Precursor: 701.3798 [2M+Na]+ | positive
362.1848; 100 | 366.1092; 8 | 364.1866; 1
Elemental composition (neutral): C20H25N3O2
Instrument: Bruker timsTOF Pro 2
CE: 20 eV
Collision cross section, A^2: 252.3
